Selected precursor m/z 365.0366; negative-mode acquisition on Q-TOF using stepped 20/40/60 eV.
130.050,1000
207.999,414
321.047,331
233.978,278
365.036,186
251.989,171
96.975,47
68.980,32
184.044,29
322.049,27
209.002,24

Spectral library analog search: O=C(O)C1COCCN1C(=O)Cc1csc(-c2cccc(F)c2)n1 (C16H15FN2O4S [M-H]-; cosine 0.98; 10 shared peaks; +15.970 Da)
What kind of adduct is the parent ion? [M-H]-
Neutral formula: C16H15ClN2O4S
Groups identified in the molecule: carboxylic acid; amide; benzene ring; morpholine; thiazole; aryl chloride
Output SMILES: O=C(O)C1COCCN1C(=O)Cc1csc(-c2ccc(Cl)cc2)n1
